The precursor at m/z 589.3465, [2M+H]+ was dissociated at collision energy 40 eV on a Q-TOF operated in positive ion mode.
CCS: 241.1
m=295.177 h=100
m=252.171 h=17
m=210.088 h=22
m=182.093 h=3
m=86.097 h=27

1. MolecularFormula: C14H22N4O3
2. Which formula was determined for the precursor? C28H45N8O6+
3. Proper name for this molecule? 1-(2-methylpropyl)-N-[2-(1,2,4-oxadiazol-3-yl)propyl]-5-oxopyrrolidine-3-carboxamide
4. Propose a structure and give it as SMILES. CC(C)CN1CC(C(=O)NCC(C)c2ncon2)CC1=O
